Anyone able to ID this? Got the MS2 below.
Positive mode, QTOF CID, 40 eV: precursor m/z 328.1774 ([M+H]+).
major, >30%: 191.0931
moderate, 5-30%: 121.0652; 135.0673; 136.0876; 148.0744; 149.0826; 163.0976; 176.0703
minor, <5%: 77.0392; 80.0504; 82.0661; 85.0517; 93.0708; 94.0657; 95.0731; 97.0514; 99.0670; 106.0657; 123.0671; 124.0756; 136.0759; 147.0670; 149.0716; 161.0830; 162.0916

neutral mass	327.1695
precursor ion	C17H22N5O2+
fragments	191.0931 C9H11N4O+, 163.0976 C8H11N4+, 149.0826 C7H9N4+, 148.0744 C9H10NO+, 136.0876 C7H10N3+, 135.0673 C6H7N4+, 121.0652 C8H9O+, 99.0670 C3H7N4+
formula	C17H21N5O2
rdbe	10
groups	amide; aniline nitrogen; benzene ring
smiles	CC1=C(C(=O)NCCOc2ccccc2)C(C)n2ncnc2N1C
